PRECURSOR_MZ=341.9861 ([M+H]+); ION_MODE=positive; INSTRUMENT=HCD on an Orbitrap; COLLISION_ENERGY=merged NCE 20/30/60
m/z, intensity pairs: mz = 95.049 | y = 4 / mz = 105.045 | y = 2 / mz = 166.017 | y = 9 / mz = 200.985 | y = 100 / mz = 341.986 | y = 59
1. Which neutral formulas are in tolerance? C13H9Cl2N3O2S (-1.3 ppm), C7H9ClF4N3O2PS (+3.1 ppm), C8H12Cl2F3N3S2 (-4.0 ppm), C11H7F4NO3S2 (-4.5 ppm), C13H4N5O3PS (+4.6 ppm); 44 CHNOPSFCl formulas within 5 ppm
2. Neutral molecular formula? C13H9Cl2N3O2S
3. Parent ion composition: C13H10Cl2N3O2S+
4. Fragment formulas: 166.017 C7H5ClN3+
5. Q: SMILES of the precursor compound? O=S(=O)(Nc1nc2cc(Cl)c(Cl)cc2[nH]1)c1ccccc1
6. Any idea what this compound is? N-(5,6-dichloro-1H-benzimidazol-2-yl)benzenesulfonamide
